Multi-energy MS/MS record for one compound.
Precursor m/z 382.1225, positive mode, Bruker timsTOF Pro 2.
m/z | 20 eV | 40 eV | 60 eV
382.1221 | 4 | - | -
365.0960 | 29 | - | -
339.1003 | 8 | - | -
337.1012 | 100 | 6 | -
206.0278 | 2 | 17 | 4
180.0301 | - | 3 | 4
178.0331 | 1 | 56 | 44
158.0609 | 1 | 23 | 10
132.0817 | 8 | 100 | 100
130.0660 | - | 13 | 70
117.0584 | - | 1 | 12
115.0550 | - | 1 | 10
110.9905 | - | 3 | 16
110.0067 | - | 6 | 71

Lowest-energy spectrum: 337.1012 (C19H17N2O2S+) on top. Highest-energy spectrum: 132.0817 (C9H10N+) on top.
1. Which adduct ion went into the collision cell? [M+H]+
2. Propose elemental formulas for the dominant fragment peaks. 365.0960 C20H17N2O3S+; 337.1012 C19H17N2O2S+; 206.0278 C10H8NO2S+; 178.0331 C9H8NOS+; 158.0609 C10H8NO+; 132.0817 C9H10N+; 130.0660 C9H8N+; 117.0584 C8H7N+
3. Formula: C20H19N3O3S
4. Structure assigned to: 2-{2-[5-methyl-2-(thiophen-2-yl)-1,3-oxazol-4-yl]acetyl}-1,2,3,4-tetrahydroisoquinoline-3-carboxamide
5. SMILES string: Cc1oc(-c2cccs2)nc1CC(=O)N1Cc2ccccc2CC1C(N)=O
